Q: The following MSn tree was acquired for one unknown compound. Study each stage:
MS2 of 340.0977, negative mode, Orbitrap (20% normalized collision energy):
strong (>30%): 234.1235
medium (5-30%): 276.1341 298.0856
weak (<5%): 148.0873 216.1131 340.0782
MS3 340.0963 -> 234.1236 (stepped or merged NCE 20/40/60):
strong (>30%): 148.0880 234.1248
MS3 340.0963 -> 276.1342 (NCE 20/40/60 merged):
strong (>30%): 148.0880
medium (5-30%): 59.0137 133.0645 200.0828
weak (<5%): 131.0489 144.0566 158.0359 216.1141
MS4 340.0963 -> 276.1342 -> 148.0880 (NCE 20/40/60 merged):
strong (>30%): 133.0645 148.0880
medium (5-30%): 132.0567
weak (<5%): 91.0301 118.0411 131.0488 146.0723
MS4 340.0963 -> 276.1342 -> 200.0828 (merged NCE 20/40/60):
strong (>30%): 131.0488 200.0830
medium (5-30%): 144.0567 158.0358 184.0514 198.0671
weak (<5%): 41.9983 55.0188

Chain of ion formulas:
C14H18N3O5S- -(C2H2O3S)-> C12H16N3O2-
C14H18N3O5S- -(O2S)-> C14H18N3O3- -(C6H8O3)-> C8H10N3-
adduct: [M-H]-
formula: C14H19N3O5S
smiles: C(C)(=O)OC(C)(C)C(=O)Nc1ccc2c(c1)N(C)S(=O)(=O)N2C
